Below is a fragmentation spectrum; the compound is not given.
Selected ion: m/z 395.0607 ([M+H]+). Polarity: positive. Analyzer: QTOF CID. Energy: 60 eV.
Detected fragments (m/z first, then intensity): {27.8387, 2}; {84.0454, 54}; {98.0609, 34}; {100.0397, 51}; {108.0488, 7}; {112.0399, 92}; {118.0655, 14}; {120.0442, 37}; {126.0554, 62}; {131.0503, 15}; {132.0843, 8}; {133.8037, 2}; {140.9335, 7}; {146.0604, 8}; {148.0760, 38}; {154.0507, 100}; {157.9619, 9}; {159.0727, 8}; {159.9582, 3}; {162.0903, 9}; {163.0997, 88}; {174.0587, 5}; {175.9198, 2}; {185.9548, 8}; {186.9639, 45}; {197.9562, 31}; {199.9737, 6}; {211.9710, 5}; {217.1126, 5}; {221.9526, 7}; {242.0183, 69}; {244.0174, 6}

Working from [M+H]+: M = 395.0607 - 1.0073 = 394.0534 Da.
The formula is C17H19BrN2O4 (+1.5 ppm, RDBE 9).
Candidate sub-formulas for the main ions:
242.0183 C10H13BrNO+, loss of C7H7NO3
163.0997 C10H13NO+, loss of C7H7BrNO3
154.0507 C7H8NO3+, loss of C10H12BrNO
126.0554 C6H8NO2+, loss of C11H12BrNO2
112.0399 C5H6NO2+, loss of C12H14BrNO2
100.0397 C4H6NO2+, loss of C13H14BrNO2
84.0454 C4H6NO+, loss of C13H14BrNO3
Fragmentation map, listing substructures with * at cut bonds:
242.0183 *N1CC(C)(C)Oc2cc(Br)ccc21
163.0997 *c1ccc2c(c1)OC(C)(C)CN2*
154.0507 *C(=O)CCN1C(=O)CCC1=O
126.0554 *CCN1C(=O)CCC1=O
The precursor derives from 1-[3-(7-bromo-2,2-dimethyl-3,4-dihydro-2H-1,4-benzoxazin-4-yl)-3-oxopropyl]pyrrolidine-2,5-dione (C17H19BrN2O4), SMILES CC1(C)CN(C(=O)CCN2C(=O)CCC2=O)c2ccc(Br)cc2O1.
Positional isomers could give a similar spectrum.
